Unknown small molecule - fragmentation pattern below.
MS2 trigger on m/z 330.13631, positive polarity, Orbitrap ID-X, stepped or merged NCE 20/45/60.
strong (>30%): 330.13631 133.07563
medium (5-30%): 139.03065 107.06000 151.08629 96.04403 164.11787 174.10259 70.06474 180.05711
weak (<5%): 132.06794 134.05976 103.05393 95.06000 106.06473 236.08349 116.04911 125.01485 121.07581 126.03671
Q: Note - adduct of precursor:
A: [M+H]+
Q: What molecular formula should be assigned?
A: C18H20ClN3O
Q: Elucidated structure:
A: CN(C(=O)CCc1cccc(Cl)c1)C1CN(c2ccccn2)C1
